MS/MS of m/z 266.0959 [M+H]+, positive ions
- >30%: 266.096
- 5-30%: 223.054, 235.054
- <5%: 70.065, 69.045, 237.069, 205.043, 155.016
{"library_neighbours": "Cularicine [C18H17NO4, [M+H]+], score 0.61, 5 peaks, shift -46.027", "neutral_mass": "265.0885", "formula": "C12H15N3O2S", "smiles": "CN(C1=NS(=O)(=O)c2ccccc21)C1CCNC1", "instrument": "Orbitrap ID-X", "collision_energy": "NCE 20"}
